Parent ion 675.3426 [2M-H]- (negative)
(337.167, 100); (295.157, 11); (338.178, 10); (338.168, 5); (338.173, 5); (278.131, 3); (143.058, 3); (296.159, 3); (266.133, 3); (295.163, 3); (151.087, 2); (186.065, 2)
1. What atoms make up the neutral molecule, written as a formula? C19H22N4O2
2. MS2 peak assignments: 337.167 C19H21N4O2-, 295.157 C17H19N4O-, 278.131 C17H16N3O-
3. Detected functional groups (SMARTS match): amide, benzene ring, pyrrolidine, pyrazole
4. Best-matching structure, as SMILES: CC(=O)N1CCCC1C1(NC(=O)c2cc(-c3ccccc3)[nH]n2)CC1
5. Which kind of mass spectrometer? Bruker timsTOF Pro 2
6. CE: 20/40/60 eV combined
7. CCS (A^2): 257.1
